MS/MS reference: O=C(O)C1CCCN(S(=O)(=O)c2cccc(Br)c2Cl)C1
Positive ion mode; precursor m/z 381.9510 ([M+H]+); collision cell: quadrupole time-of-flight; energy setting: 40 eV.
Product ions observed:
(83.0731 38)
(188.9095 40)
(216.9180 33)
(283.8929 33)
(335.9440 100)
Collision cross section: 164.3
